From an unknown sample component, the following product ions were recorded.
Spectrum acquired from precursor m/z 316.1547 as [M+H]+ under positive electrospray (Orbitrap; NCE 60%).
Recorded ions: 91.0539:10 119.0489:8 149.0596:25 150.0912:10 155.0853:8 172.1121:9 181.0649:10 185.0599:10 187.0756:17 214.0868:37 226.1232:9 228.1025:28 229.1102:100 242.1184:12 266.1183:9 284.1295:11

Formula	C18H21NO4
Groups	alcohol; methoxy; tertiary amine; benzene ring; pyrrolidine
Smiles	COC1=CC23CCCN2CCc2cc4c(cc2C3C1O)OCO4
Name	Cephalotaxine
Main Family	Taxaceae
